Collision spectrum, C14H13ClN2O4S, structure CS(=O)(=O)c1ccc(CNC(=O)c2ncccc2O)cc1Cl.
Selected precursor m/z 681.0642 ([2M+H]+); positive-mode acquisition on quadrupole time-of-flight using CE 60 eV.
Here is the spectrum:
94.030   74.0 [C5H4NO+], 122.024   100.0 [C6H4NO2+], 123.027   78.0 [C7H7S+]
141.010   78.0, 142.014   64.0
Collision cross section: 224.3
